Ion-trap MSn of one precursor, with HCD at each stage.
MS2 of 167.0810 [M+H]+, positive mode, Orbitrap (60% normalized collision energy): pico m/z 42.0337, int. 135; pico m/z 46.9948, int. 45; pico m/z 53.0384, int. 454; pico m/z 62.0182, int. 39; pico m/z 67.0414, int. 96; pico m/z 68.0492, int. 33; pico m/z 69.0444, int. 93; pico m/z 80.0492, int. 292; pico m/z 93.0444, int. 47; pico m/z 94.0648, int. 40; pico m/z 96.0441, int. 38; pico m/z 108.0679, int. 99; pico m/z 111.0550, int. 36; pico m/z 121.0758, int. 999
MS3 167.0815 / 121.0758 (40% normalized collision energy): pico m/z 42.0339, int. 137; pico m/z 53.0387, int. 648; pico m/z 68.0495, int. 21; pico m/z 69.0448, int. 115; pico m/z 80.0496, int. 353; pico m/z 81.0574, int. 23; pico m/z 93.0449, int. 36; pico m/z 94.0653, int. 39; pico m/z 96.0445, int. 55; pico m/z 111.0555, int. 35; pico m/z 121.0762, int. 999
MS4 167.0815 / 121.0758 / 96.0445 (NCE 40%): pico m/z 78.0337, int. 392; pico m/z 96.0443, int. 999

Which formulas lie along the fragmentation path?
C8H11N2O2+, minus CH2O2 gives C7H9N2+
Question: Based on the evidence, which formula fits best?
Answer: C8H10N2O2
Question: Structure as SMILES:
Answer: C(=O)(O)CCc1ccnc(C)n1
Question: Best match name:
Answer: 3-(2-methylpyrimidin-4-yl)propanoic acid
